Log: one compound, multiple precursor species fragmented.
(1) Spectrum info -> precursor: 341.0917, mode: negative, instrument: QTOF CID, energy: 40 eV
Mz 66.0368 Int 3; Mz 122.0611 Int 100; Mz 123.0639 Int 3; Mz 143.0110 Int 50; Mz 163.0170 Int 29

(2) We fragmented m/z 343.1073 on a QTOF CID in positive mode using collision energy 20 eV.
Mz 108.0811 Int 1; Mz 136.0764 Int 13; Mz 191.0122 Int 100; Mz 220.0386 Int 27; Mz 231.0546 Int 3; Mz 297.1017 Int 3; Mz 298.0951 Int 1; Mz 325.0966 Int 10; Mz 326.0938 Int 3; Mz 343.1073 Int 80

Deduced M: 342.0990 from 341.0917 as [M-H]-, 342.1000 from 343.1073 as [M+H]+.
- What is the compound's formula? C16H14F4N2O2
- Which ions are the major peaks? from the [M-H]- precursor, 163.0170 C7H3F4-; 143.0110 C7H2F3-; 122.0611 C7H8NO-
- What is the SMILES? O=C(NCc1noc2c1CCCC2)c1cc(C(F)(F)F)ccc1F
- Identify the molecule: 2-fluoro-N-[(4,5,6,7-tetrahydro-1,2-benzoxazol-3-yl)methyl]-5-(trifluoromethyl)benzamide
